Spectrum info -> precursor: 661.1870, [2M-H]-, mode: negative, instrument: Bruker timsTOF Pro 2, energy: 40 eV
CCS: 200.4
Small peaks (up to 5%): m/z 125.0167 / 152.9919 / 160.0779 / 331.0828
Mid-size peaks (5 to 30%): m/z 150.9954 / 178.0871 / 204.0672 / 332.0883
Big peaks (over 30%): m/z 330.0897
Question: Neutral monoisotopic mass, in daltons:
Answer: 331.0975
Question: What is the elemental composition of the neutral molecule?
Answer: C18H18ClNO3
Question: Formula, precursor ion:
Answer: C36H35Cl2N2O6-
Question: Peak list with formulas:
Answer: 330.0897 C18H17ClNO3-; 204.0672 C11H10NO3-; 178.0871 C10H12NO2-
Question: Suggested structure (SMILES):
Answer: c1(CC(=O)Nc2ccc(CC(C)C(=O)O)cc2)ccc(Cl)cc1
